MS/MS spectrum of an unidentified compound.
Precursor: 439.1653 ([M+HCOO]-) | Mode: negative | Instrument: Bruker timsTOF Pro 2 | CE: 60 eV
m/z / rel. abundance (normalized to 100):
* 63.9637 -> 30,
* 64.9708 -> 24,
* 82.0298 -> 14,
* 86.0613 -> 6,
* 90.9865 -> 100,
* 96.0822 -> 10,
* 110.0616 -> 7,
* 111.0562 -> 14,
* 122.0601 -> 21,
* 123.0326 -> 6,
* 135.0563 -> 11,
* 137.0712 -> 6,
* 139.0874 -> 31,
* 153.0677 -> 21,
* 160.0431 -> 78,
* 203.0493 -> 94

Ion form [M+HCOO]-; neutral M computed as 439.1653 - 44.9982 = 394.1671.
We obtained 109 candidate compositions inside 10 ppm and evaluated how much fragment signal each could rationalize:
C16H28F2N4OS2 -0.4 ppm, 100%
C18H26N4O4S -1.0 ppm, 100%
C13H27ClN8O2S +1.2 ppm, 100%
C11H26N10O2S2 -2.7 ppm, 100%
C11H23FN10O3S +3.0 ppm, 100%
On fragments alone C18H26N4O4S and C11H26N10O2S2 are a draw. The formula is C18H26N4O4S (-1.0 ppm, RDBE 8).
Fragment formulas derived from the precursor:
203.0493 C7H11N2O3S-, loss of C12H16N2O3
160.0431 C6H10NO2S-, loss of C13H17N3O4
139.0874 C7H11N2O-, loss of C12H16N2O5S
90.9865 C2H3O2S-, loss of C17H24N4O4
63.9637 O2S-, loss of C19H27N4O4
These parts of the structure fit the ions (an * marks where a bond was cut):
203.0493 *N1CC2(C1)C(C(N)=O)CCS2(=O)=O
160.0431 *C1CCS(=O)(=O)C12CN(*)C2
90.9865 *CCS(*)(=O)=O
Spectrum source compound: CC(C)(C)c1ccncc1CNC(=O)N1CC2(C1)C(C(N)=O)CCS2(=O)=O, C18H26N4O4S.
